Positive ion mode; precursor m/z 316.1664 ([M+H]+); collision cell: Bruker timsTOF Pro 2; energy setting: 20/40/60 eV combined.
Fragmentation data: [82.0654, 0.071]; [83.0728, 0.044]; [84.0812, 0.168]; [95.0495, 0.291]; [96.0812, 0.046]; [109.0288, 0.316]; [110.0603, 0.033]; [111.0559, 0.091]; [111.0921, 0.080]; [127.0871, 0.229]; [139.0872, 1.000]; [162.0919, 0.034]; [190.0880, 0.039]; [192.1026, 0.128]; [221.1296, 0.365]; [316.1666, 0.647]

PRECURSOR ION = C17H22N3O3+
DIAGNOSTIC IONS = 84.0812 = tetrahydropyridinium (piperidine type)
FORMULA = C17H21N3O3
RDBE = 9
GROUPS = amide; secondary amine; pyridine; piperidine; furan
SMILES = c1(C(=O)N2CCCC(NC)C2)ccc(Cn2ccccc2=O)o1
